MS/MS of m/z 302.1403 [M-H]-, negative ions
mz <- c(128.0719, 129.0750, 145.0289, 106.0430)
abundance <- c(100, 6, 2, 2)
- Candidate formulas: C10H21N7O2S (-0.6 ppm), C17H21NO4 (+1.7 ppm), C15H23F2NOS (+2.4 ppm), C8H20F3N7S (+7.5 ppm), C15H20F3NO2 (+9.8 ppm); 23 CHNOPSFCl formulas within 10 ppm
- Write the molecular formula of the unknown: C17H21NO4
- Precursor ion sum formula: C17H20NO4-
- Which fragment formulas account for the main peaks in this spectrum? 128.0719 C6H10NO2-
- Enter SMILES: C(=O)(O)C1CCCCN1C(=O)Cc1ccc2c(c1)CCCO2
- Instrument: Bruker timsTOF Pro 2
- Which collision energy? 60 eV
- Collision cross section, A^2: 177.2
